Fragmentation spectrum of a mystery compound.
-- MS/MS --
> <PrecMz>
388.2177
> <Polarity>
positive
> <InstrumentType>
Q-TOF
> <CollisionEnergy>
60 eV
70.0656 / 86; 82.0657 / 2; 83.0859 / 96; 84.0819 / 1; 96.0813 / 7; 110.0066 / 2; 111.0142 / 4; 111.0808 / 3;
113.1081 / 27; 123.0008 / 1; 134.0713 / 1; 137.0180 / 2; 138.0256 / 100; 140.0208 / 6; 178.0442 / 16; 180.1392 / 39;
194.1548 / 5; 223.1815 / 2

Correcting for [M+H]+, the parent compound comes out at 388.2177 - 1.0073 = 387.2104 Da.
55 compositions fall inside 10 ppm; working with C20H29N5OS (+2.9 ppm; RDBE 9).
Formulas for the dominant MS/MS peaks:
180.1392 C11H18NO+, loss of C9H12N4S
138.0256 C6H6N2S+, loss of C14H24N3O
113.1081 C6H13N2+, loss of C14H17N3OS
83.0859 C6H11+, loss of C14H19N5OS
70.0656 C4H8N+, loss of C16H22N4OS
Our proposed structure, Cn1cc(-c2csc(CN3CCC(NC(=O)C4CCCCC4)CC3)n2)cn1, matches the formula C20H29N5OS.
